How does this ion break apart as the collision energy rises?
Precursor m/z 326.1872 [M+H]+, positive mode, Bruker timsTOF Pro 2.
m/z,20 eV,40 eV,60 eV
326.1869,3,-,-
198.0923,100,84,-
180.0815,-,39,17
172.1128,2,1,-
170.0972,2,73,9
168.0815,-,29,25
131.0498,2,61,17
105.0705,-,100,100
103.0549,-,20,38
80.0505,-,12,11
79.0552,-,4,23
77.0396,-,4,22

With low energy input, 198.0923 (C13H12NO+) is the prominent product ion; with high energy input, 105.0705 (C8H9+) is.
MS2 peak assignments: 198.0923 C13H12NO+, 180.0815 C13H10N+, 170.0972 C12H12N+, 168.0815 C12H10N+, 105.0705 C8H9+, 103.0549 C8H7+, 80.0505 C5H6N+, 79.0552 C6H7+. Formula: C19H23N3O2. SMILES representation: CC1NC(=O)CCC1NC(=O)c1cccn1CCc1ccccc1.
